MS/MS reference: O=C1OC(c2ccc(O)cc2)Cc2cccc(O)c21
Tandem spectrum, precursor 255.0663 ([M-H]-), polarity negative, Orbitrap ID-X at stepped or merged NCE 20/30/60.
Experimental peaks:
93.0339 / 4 "C6H5O-" | 143.0494 / 9 | 167.0493 / 4 | 169.0651 / 6 | 181.0649 / 3 "C13H9O-" | 193.0651 / 3 "C14H9O-" | 196.0525 / 5 "C13H8O2-" | 208.0519 / 3 "C14H8O2-"
209.0601 / 12 "C14H9O2-" | 211.0760 / 100 "C14H11O2-" | 237.0555 / 7 "C15H9O3-" | 255.0655 / 43 "C15H11O4-"
